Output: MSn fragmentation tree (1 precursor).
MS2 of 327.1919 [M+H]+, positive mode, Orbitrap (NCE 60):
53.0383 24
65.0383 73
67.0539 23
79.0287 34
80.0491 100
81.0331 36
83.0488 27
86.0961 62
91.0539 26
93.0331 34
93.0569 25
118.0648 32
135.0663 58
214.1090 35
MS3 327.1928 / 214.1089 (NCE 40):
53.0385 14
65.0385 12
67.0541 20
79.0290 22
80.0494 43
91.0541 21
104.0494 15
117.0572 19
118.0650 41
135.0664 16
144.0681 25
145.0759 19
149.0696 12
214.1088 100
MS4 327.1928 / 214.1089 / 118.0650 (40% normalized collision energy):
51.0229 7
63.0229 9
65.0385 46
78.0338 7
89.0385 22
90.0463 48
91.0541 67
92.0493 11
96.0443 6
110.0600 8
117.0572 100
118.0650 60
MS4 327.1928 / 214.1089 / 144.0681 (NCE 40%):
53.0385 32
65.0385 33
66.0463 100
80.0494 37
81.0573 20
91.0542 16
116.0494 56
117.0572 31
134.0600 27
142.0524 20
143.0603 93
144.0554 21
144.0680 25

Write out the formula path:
C17H23N6O+, minus C6H11NO gives C11H12N5+, minus C3H4N4 gives C8H8N+
C17H23N6O+, minus C6H11NO gives C11H12N5+, minus C2H4N3 gives C9H8N2+
1. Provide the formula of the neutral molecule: C17H22N6O
2. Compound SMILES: Cc1nnc2ccc(NCC(c3ccco3)N3CCCCC3)nn12
